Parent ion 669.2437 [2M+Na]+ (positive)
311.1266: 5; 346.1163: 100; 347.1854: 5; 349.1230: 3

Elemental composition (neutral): C18H17N3O3
Key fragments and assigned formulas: 346.1163 C18H17N3NaO3+
Total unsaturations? 12
Instrument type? Bruker timsTOF Pro 2
Which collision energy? 40 eV
Collision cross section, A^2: 241.8
